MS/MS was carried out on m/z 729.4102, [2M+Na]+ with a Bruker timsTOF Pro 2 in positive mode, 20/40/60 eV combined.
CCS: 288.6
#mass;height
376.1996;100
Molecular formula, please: C21H27N3O2.
